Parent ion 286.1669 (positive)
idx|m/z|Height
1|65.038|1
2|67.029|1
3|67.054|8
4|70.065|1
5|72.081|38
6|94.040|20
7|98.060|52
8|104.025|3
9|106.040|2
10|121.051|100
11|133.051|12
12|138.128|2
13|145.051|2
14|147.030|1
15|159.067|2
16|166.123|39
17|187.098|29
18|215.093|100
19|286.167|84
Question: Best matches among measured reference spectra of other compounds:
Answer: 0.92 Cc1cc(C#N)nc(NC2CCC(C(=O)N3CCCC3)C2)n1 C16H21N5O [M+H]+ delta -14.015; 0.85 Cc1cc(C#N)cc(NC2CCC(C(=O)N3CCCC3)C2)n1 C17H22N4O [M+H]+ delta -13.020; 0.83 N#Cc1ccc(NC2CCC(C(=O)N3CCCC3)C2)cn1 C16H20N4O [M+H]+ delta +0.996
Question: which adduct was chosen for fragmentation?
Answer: [M+H]+
Question: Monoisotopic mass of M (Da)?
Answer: 285.1590
Question: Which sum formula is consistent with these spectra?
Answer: C15H19N5O
Question: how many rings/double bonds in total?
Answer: 9
Question: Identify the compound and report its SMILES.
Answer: C1(C(=O)N2CCCC2)CCC(Nc2nccc(C#N)n2)C1
Question: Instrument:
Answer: Bruker timsTOF Pro 2
Question: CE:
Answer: stepped 20/40/60 eV
Question: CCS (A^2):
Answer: 167.2
